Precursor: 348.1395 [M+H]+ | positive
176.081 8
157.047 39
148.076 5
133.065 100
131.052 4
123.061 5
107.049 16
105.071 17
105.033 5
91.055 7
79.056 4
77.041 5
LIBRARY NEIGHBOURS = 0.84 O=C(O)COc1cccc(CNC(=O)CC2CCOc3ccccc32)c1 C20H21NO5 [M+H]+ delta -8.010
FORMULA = C19H19F2NO3
PRECURSOR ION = C19H20F2NO3+
SMILES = C1(NC(=O)CCc2ccc(OC(F)F)cc2)c2ccccc2CC1O
NAME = 3-[4-(difluoromethoxy)phenyl]-N-(2-hydroxy-2,3-dihydro-1H-inden-1-yl)propanamide
INSTRUMENT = Bruker timsTOF Pro 2
COLLISION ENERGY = 40 eV
CCS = 258.8
